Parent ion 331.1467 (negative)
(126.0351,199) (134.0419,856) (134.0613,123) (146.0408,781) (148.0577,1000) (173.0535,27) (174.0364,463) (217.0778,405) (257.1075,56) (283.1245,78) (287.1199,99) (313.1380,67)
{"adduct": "[M-H]-", "formula": "C18H21FN2O3", "fragments": "217.0778 C12H10FN2O-, 174.0364 C10H5FNO-, 148.0577 C9H7FN-, 146.0408 C9H5FN-, 134.0419 C8H5FN-", "groups": "amide; alcohol; benzene ring; indole; aryl fluoride", "smiles": "O=C(Cn1ccc2ccc(F)cc21)NC1CC(O)C12CCOCC2", "instrument": "Bruker timsTOF Pro 2", "collision_energy": "40 eV", "ccs": "178.6"}
